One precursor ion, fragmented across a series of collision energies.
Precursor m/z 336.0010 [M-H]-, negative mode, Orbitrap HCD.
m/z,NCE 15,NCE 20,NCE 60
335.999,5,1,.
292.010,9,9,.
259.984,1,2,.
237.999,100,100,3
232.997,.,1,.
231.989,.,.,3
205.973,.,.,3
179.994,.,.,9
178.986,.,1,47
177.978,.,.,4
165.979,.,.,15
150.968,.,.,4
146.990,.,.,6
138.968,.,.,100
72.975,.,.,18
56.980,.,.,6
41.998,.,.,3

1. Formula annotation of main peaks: 237.999 C10H8NO2S2-
2. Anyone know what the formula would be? C14H11NO5S2
3. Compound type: Organoheterocyclic compounds > Bi- and oligothiophenes
4. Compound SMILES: COC(=O)c1sc(-c2cccs2)cc1NC(=O)C=CC(=O)O
